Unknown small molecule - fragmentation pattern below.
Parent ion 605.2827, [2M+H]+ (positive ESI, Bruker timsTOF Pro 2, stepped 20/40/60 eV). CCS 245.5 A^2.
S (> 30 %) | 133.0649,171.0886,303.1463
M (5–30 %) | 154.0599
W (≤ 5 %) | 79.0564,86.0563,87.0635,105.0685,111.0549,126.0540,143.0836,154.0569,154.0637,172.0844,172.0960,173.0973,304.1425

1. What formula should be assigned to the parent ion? C30H37N8O6+
2. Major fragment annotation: 303.1463 C15H19N4O3+; 171.0886 C6H11N4O2+; 133.0649 C9H9O+
3. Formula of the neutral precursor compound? C15H18N4O3
4. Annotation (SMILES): C(=O)(NC1CCc2c(O)cccc21)c1cn(CCOC)nn1
